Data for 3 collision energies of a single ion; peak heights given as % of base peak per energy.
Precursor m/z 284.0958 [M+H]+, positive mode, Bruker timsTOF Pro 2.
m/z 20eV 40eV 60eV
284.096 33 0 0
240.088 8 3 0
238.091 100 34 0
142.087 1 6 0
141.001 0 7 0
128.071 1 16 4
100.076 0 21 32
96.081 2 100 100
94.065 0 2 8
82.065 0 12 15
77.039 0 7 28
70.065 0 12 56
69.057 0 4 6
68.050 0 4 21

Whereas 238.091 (C12H16NO2S+) is the most intense fragment under gentle conditions, 96.081 (C6H10N+) prevails under harsh ones.
Fragments: 238.091 C12H16NO2S+, 128.071 C6H10NO2+, 100.076 C5H10NO+, 96.081 C6H10N+, 82.065 C5H8N+, 77.039 C6H5+, 70.065 C4H8N+, 68.050 C4H6N+
Formula: C13H17NO4S
Smiles: O=C(O)C1CCCN1CCS(=O)(=O)c1ccccc1
